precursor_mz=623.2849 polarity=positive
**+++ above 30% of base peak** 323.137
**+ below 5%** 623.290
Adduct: [2M+Na]+
Formula: C17H20N2O3
Fragments: 323.137 C17H20N2NaO3+
Rdbe: 9
Instrument: Bruker timsTOF Pro 2
Collision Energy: 20 eV
Ccs: 245.8
